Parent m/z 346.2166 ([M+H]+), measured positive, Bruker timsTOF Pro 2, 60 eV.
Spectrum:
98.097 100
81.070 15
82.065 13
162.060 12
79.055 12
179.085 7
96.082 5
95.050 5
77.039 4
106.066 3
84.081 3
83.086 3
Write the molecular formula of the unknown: C16H31N3O3S
Assigned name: N-[(4,4-dimethylcyclohexyl)methyl]-4-(sulfamoylmethyl)piperidine-1-carboxamide
What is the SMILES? CC1(C)CCC(CNC(=O)N2CCC(CS(N)(=O)=O)CC2)CC1
